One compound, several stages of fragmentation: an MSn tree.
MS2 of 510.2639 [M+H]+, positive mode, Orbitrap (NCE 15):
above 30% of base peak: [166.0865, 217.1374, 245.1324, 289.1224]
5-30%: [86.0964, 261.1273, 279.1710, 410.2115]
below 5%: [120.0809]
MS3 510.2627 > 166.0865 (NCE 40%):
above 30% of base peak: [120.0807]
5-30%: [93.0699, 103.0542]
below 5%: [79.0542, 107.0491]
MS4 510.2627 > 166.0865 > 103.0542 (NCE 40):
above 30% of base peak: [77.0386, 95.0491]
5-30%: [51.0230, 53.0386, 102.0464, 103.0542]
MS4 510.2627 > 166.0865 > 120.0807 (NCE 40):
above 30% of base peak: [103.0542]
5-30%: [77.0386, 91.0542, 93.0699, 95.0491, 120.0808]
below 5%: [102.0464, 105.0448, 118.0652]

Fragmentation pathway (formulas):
C25H40N3O6S+ -(C16H28N2O4S)-> C9H12NO2+ -(CH5NO2)-> C8H7+
C25H40N3O6S+ -(C16H28N2O4S)-> C9H12NO2+ -(CH2O2)-> C8H10N+
Question: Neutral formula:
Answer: C25H39N3O6S
Question: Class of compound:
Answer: Organic acids and derivatives > Carboxylic acids and derivatives > Amino acids, peptides, and analogues
Question: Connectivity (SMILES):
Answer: CSCCC(NC(=O)OC(C)(C)C)C(=O)NC(CC(C)C)C(=O)NC(Cc1ccccc1)C(=O)O
Question: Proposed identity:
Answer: Boc-Met-Leu-Phe-OH
